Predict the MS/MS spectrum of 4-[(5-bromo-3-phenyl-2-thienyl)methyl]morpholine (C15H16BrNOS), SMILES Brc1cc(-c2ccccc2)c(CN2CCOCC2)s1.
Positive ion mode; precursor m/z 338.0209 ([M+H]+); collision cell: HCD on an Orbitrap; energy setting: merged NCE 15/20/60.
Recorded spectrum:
- 171.026,43.7 C11H7S+
- 172.034,81.1 C11H8S+
- 250.952,100.0 C11H8BrS+
- 338.021,3.4 C15H17BrNOS+
